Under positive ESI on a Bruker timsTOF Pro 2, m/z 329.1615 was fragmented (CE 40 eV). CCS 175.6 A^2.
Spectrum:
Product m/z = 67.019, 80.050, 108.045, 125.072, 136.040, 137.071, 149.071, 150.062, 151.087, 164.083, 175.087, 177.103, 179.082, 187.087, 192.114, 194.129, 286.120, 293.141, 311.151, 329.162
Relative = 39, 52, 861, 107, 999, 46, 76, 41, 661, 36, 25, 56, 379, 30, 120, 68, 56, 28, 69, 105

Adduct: [M+H]+
Precursor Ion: C17H21N4O3+
Fragments: 311.151 C17H19N4O2+, 192.114 C10H14N3O+, 179.082 C9H11N2O2+, 151.087 C8H11N2O+, 149.071 C8H9N2O+, 136.040 C7H6NO2+, 125.072 C6H9N2O+, 108.045 C6H6NO+
Neutral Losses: H2O (water) to 311.151
Formula: C17H20N4O3
Groups: amide, methoxy, pyridine, piperazine
Smiles: COc1ccnc(N2CCN(C(=O)c3cc(C)nc(O)c3)CC2)c1
